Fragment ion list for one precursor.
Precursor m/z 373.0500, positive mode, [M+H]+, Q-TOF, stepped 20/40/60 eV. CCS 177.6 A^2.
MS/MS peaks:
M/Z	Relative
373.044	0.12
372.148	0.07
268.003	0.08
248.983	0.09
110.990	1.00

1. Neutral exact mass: 372.0414
2. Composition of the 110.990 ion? C5H3OS+
3. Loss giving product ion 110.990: C10H12F2N2O2S
4. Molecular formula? C15H14F2N2O3S2
5. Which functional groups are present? amide, sulfonamide, benzene ring, piperazine, thiophene, aryl fluoride
6. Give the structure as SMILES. O=C(c1ccsc1)N1CCN(S(=O)(=O)c2ccc(F)cc2F)CC1
